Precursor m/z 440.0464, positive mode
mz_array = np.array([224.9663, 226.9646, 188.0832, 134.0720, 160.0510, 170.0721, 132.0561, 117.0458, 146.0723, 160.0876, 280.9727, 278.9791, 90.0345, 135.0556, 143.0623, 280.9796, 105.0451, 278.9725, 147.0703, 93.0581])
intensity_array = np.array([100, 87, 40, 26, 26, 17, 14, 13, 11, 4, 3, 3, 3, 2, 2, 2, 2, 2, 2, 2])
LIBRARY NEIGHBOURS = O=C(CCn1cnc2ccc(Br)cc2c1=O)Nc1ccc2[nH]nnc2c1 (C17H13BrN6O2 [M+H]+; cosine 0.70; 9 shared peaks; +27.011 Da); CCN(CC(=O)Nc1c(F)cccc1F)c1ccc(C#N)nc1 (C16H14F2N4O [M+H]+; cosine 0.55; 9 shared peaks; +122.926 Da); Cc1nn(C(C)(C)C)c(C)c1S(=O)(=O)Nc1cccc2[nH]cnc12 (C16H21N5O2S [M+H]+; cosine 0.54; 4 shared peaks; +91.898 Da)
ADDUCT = [M+H]+
FORMULA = C18H14BrN7O2
FRAGMENTS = 224.9663 C8H6BrN2O+, 188.0832 C10H10N3O+, 170.0721 C10H8N3+
SMILES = c1cc2ncn(CCC(=O)Nc3cccc(-n4cnnn4)c3)c(=O)c2cc1Br
NAME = 3-(6-bromo-4-oxo-3,4-dihydroquinazolin-3-yl)-N-[3-(1H-1,2,3,4-tetrazol-1-yl)phenyl]propanamide
INSTRUMENT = Bruker timsTOF Pro 2
COLLISION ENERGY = 40 eV
CCS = 188.3
